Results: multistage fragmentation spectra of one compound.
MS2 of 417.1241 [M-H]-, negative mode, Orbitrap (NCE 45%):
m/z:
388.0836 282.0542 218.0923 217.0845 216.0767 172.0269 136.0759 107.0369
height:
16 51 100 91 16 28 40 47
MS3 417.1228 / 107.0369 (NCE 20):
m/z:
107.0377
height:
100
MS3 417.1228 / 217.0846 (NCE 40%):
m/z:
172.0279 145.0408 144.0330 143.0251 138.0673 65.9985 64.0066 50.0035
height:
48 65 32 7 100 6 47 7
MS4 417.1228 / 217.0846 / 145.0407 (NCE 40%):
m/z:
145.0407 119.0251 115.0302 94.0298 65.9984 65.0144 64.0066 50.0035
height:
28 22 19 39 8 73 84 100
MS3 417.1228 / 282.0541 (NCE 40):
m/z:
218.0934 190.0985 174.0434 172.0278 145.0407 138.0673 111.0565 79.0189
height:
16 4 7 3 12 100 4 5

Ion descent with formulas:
C19H21N4O5S-, minus C8H9NO gives C11H12N3O4S-
Q: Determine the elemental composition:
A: C19H22N4O5S
Q: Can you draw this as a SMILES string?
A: CCOc1ccc(NS(=O)(=O)c2cc(-c3[nH]ncc3C(=O)N(C)C)oc2C)cc1
Q: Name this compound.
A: 5-{4-[(4-ETHOXYPHENYL)SULFAMOYL]-5-METHYLFURAN-2-YL}-N,N-DIMETHYL-1H-PYRAZOLE-4-CARBOXAMIDE
